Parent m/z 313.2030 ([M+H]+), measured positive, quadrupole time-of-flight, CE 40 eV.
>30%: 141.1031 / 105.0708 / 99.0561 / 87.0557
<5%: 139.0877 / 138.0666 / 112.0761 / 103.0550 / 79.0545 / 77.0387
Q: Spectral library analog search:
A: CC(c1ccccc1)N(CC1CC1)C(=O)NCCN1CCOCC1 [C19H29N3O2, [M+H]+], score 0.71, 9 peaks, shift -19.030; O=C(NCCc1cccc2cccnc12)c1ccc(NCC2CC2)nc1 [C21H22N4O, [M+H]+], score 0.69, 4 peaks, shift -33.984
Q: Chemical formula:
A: C18H24N4O
Q: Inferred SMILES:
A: CC(c1ccccc1)N(CC1CC1)C(=O)NCCn1ccnc1
Q: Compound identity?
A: 1-(cyclopropylmethyl)-3-[2-(1H-imidazol-1-yl)ethyl]-1-(1-phenylethyl)urea
